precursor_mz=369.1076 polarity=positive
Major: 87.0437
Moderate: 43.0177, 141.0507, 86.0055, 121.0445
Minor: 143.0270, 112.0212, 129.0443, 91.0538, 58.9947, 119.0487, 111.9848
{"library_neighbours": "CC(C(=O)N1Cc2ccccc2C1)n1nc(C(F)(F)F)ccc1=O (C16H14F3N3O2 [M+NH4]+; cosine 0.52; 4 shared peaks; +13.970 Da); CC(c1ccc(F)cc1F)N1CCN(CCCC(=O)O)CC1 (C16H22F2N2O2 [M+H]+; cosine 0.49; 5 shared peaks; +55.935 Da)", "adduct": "[M+H]+", "formula": "C17H18F2N2O3S", "smiles": "CC(c1cc(F)ccc1F)N(C)C(=O)c1cnc(C2(C)OCCO2)s1", "instrument": "Orbitrap ID-X", "collision_energy": "60% (normalized)"}
